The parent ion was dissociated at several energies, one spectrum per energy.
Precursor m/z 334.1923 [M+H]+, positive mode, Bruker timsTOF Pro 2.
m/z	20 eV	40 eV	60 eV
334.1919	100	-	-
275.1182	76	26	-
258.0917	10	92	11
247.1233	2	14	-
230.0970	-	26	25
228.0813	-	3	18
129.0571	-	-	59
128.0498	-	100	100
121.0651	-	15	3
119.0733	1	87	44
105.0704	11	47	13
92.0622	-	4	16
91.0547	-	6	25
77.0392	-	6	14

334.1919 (C21H24N3O+) is most intense at low collision energy but is overtaken by 128.0498 (C9H6N+) at high collision energy.
Dominant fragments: 275.1182 C18H15N2O+, 258.0917 C18H12NO+, 247.1233 C17H15N2+, 129.0571 C9H7N+, 128.0498 C9H6N+, 119.0733 C8H9N+, 105.0704 C8H9+, 92.0622 C7H8+. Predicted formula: C21H23N3O. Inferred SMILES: CCN(C)Cc1cccc(CNC(=O)c2nccc3ccccc23)c1.
